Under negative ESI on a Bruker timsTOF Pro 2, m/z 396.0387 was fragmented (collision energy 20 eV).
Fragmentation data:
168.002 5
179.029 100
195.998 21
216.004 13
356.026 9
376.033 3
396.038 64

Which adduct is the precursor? [M-H]-
m/z 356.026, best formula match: C17H11ClN3O2S-
Q: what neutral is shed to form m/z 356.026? F2H2
Neutral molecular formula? C17H14ClF2N3O2S
Rings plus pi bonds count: 11
Please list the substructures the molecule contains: amide, benzene ring, thiophene, pyrimidine, aryl chloride
Structure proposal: Cc1c(C(=O)NCC(F)(F)c2ccc(Cl)cc2)sc2ncn(C)c(=O)c12
